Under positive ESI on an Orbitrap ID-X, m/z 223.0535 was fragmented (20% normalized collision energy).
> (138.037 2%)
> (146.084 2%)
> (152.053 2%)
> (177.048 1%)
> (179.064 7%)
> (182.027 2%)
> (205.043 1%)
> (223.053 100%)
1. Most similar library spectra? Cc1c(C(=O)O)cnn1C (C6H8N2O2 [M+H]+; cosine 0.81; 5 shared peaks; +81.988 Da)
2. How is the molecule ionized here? [M+H]+
3. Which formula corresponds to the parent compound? C10H10N2O2S
4. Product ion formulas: 179.064 C9H11N2S+
5. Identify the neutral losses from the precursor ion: CO2 (carbon dioxide) to 179.064
6. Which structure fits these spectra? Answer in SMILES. Cc1cc(C(=O)O)sc1-c1cnn(C)c1
